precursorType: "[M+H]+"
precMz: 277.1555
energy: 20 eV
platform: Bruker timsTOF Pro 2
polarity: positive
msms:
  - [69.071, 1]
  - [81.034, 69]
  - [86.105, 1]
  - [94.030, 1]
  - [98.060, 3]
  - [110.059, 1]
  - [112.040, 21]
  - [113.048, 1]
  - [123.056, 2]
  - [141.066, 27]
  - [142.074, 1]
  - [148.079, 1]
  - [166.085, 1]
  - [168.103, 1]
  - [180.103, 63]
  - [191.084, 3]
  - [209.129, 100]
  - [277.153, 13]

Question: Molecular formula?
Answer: C15H20N2O3
Question: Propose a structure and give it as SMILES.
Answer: C1C(C(=O)NC2CCCC2)CC(=O)N1Cc1ccco1
